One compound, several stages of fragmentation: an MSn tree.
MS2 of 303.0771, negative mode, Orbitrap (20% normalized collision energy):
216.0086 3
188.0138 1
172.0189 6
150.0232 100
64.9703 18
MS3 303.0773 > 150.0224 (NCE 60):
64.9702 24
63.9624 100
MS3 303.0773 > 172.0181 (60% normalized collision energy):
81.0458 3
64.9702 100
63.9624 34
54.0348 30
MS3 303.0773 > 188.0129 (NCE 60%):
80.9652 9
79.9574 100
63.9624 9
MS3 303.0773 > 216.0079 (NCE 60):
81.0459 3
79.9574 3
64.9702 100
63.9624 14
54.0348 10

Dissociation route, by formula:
C10H15N4O5S- -(C6H7N3O2)-> C4H8NO3S-
C10H15N4O5S- -(C5H9NO3)-> C5H6N3O2S-
C10H15N4O5S- -(C5H9NO2)-> C5H6N3O3S-
C10H15N4O5S- -(C4H9NO)-> C6H6N3O4S-
Precursor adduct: [M-H]-
What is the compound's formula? C10H16N4O5S
Please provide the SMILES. Cn1nccc1C(NS(=O)(=O)N1CCOCC1)C(=O)O
